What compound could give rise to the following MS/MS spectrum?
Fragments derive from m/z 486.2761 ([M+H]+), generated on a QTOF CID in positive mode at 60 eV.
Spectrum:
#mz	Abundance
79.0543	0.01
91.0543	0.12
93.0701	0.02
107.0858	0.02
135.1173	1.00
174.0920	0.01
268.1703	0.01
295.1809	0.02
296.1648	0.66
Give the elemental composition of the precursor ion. C30H36N3O3+. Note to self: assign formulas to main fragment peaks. 296.1648 C19H22NO2+, 135.1173 C10H15+, 91.0543 C7H7+. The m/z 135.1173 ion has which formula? C10H15+. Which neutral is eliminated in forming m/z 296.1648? C11H14N2O. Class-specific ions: 91.0543 = benzyl/tropylium. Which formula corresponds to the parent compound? C30H35N3O3. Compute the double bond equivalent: 15. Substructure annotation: amide, lactam, benzene ring. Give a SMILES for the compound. O=C(NC1CCN(Cc2ccccc2)C1=O)c1ccc(CNC(=O)C23CC4CC(CC(C4)C2)C3)cc1.
